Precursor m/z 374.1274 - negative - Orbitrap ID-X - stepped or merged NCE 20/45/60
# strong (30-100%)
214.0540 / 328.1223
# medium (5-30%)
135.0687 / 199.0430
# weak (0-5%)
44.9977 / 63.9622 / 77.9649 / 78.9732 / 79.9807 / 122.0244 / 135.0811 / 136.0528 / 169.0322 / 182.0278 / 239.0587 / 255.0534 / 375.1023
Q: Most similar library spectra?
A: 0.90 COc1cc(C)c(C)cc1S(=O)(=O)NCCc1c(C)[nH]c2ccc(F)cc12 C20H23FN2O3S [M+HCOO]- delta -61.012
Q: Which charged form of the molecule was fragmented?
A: [M+HCOO]-
Q: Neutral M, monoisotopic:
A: 329.1297
Q: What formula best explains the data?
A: C15H23NO5S
Q: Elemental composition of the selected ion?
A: C16H24NO7S-
Q: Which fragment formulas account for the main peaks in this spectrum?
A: 328.1223 C15H22NO5S-; 214.0540 C9H12NO3S-; 199.0430 C9H11O3S-
Q: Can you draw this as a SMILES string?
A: COc1cc(C)c(C)cc1S(=O)(=O)NCC1(O)CCOCC1
